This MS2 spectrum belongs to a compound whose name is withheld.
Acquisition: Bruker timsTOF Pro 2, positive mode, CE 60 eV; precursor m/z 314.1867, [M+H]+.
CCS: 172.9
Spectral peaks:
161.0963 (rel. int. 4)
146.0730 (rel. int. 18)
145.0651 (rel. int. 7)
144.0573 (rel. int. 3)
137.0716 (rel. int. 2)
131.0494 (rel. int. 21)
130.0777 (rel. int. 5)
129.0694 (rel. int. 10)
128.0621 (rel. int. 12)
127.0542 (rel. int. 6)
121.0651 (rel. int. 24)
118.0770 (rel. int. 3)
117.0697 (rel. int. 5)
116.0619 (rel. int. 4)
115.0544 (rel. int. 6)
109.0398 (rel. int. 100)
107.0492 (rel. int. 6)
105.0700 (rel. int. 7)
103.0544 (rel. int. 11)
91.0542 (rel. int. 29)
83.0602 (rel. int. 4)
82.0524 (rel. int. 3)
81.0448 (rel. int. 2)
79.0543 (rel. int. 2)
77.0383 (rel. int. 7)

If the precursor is [M+H]+, then M = 314.1867 - 1.0073 = 313.1794 Da.
My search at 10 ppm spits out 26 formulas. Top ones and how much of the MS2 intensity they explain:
C18H23N3O2 +1.3 ppm, 100%
C13H24ClN7 +4.0 ppm, 89%
C11H20FN9O +6.2 ppm, 98%
Of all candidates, C18H23N3O2 explains the product ions best (+1.3 ppm, RDBE 9).
Explained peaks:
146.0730 C8H8N3+, loss of C10H16O2
131.0494 C9H7O+, loss of C9H17N3O
121.0651 C8H9O+, loss of C10H15N3O
109.0398 C5H5N2O+, loss of C13H19NO
91.0542 C7H7+, loss of C11H17N3O2; benzyl/tropylium
Parts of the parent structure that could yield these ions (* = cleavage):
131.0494 *CC(*)c1ccc(OC)cc1
121.0651 *C(*)c1ccc(OC)cc1
109.0398 *C(=O)c1cc(C)nn1*
Identified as n1c(C)cc(C(=O)N2CCCC2c2ccc(OC)cc2)n1CC (molecular formula C18H23N3O2).
